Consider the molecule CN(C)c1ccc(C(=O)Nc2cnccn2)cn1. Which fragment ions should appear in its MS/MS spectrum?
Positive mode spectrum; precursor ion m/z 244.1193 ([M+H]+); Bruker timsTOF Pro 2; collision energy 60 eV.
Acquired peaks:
78.033: 26%
79.029: 21%
79.042: 59%
80.049: 100%
93.058: 11%
94.065: 31%
105.044: 13%
106.052: 16%
107.061: 41%
108.068: 11%
121.076: 42%
135.056: 43%
CCS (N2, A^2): 158.8
